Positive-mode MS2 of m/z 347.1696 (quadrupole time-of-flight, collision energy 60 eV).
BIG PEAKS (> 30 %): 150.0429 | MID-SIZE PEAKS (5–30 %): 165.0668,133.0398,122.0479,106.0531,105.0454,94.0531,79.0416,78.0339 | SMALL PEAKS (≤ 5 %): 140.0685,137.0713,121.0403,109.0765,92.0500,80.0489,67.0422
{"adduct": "[M+H]+", "neutral_mass": "346.1617", "fragments": "165.0668 C8H9N2O2+; 150.0429 C7H6N2O2+; 133.0398 C7H5N2O+; 122.0479 C6H6N2O+; 109.0765 C6H9N2+; 106.0531 C6H6N2+; 94.0531 C5H6N2+; 78.0339 C5H4N+", "formula": "C15H21F3N4O2", "groups": "methoxy, tertiary amine, urea, pyridine, piperazine, trifluoromethyl", "smiles": "C1CN(C(C)C(F)(F)F)CCN1C(=O)Nc1cc(C)cnc1OC"}
